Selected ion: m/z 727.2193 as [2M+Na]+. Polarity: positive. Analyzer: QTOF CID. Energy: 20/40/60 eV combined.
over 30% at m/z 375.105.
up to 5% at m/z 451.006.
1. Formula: C16H15F3N4O2
2. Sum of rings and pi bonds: 10
